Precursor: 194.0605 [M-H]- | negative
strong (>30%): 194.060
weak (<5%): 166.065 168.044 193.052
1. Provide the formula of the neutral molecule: C13H9NO
2. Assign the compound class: Organoheterocyclic compounds / Quinolines and derivatives
3. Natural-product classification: Alkaloids; Anthranilic acid alkaloids
4. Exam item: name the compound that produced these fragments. acridone
5. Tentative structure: O=c1c2ccccc2[nH]c2ccccc12
6. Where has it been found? Thamnosma montana
7. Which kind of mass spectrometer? Orbitrap ID-X
8. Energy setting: NCE 75%
